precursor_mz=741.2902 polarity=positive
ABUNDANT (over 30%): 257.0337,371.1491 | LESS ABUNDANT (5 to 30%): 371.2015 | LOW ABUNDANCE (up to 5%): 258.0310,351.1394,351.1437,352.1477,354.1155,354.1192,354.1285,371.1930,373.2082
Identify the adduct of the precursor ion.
[2M+H]+
Anyone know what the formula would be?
C17H18F4N4O
Major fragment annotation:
371.1491 C17H19F4N4O+
Instrument:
Bruker timsTOF Pro 2
Collision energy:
stepped 20/40/60 eV
CCS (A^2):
260.8
